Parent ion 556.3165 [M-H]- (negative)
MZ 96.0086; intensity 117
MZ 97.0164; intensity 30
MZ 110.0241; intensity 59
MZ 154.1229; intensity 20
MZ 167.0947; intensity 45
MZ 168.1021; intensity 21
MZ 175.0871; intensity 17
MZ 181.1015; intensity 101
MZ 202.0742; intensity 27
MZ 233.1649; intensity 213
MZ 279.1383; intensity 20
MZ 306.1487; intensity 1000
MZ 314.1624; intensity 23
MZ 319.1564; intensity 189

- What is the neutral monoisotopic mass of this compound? 557.3254
- Candidate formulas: C20H48N9O5PS (+0.2 ppm), C29H44ClN7O2 (-1.3 ppm), C29H46ClF6N (+2.7 ppm), C34H43N3O4 (-2.8 ppm), C25H45FN7O4P (-3.0 ppm); 90 CHNOPSFCl formulas within 5 ppm
- What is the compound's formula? C34H43N3O4
- Which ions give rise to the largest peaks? 306.1487 C20H20NO2-; 233.1649 C14H21N2O-; 181.1015 C14H13-; 110.0241 C5H4NO2-; 96.0086 C4H2NO2-
- Chemical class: Organic acids and derivatives > Carboxylic acids and derivatives > Amino acids, peptides, and analogues
- Structural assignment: Cc1cc(CCCC(CC(=O)NO)C(=O)NC(C(=O)NC(C)c2ccccc2)C(C)(C)C)ccc1-c1ccccc1
- Instrument: Orbitrap ID-X
- Collision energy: 60% (normalized)
